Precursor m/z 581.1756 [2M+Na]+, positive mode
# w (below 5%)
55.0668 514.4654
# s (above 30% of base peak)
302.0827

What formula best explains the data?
C14H17NO3S
Precursor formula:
C28H34N2NaO6S2+
Which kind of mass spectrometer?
Bruker timsTOF Pro 2
Collision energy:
40 eV
CCS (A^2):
216.7
